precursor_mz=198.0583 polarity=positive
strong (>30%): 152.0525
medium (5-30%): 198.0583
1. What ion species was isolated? [M+H]+
2. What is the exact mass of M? 197.0510
3. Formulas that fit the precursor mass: C9H11NO2S (-0.1 ppm), C7H5F2N5 (-1.4 ppm), C4H12ClN5S (+4.2 ppm)
4. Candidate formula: C9H11NO2S
5. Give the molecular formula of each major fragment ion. 152.0525 C8H10NS+
6. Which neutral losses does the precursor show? CH2O2 (formic acid (or H2O + CO)) to 152.0525
7. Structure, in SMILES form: Cc1nc2c(s1)CCCC2C(=O)O
8. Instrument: Orbitrap ID-X
9. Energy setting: 20% (normalized)
